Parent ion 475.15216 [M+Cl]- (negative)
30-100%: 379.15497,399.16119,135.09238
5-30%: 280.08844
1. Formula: C24H23F3N4O
2. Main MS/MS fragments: 399.16119 C24H20FN4O-, 379.15497 C24H19N4O-, 135.09238 C8H11N2-
3. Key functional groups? amide, benzene ring, pyridine, pyrrolidine, aryl fluoride
4. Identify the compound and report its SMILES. CC(C)c1ccc(NC(=O)c2c(-c3cc(F)ccc3F)ccnc2N2CCC(F)C2)cn1
5. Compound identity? Nav1.1 activator 1
6. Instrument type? Orbitrap ID-X
7. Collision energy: NCE 60%
